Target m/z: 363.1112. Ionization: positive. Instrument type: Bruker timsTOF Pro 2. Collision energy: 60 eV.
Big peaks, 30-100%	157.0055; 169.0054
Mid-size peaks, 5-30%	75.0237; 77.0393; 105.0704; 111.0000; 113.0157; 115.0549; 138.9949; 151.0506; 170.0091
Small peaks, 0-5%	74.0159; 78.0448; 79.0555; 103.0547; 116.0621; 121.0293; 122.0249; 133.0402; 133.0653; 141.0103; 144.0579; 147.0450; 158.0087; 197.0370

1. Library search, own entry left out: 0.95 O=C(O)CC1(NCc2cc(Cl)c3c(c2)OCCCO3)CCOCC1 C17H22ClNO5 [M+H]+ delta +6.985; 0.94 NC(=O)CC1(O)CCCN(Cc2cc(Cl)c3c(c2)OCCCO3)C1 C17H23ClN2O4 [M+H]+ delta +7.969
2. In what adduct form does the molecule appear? [M+H]+
3. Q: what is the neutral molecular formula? C18H19ClN2O4
4. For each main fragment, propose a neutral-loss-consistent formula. 169.0054 C8H6ClO2+, 157.0055 C7H6ClO2+, 151.0506 C7H7N2O2+, 138.9949 C7H4ClO+, 113.0157 C6H6Cl+, 111.0000 C6H4Cl+, 77.0393 C6H5+, 75.0237 C6H3+
5. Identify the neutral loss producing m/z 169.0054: C10H14N2O2
6. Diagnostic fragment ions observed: 77.0393 = phenyl
7. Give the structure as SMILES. CCOC(=O)c1ccc(NCc2cc(Cl)c3c(c2)OCCCO3)nc1
